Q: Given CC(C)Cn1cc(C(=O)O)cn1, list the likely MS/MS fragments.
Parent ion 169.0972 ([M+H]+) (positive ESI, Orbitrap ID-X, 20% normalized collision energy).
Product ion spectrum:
41.0385(4)
57.0697(75)
109.0147(6)
113.0344(100)
169.0972(36)
